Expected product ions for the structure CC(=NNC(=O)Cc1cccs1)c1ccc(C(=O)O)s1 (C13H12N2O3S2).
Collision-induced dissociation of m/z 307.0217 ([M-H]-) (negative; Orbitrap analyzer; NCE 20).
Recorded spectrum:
263.0319 ... 100, 56.9799 ... 12, 139.0332 ... 6, 124.0223 ... 2
